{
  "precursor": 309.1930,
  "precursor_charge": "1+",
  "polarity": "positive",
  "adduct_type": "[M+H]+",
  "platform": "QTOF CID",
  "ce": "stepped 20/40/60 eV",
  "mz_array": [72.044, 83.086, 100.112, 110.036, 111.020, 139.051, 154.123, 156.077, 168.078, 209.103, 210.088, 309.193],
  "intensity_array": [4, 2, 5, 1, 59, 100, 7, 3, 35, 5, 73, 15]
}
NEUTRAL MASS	308.1848
PRECURSOR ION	C15H25N4O3+
FRAGMENTS	210.088 C9H12N3O3+; 139.051 C6H7N2O2+; 111.020 C4H3N2O2+
FORMULA	C15H24N4O3
RDBE	6
GROUPS	amide; pyrazole
SMILES	CCOc1cc(C(=O)NCCC(=O)NC2CCCCC2)n[nH]1
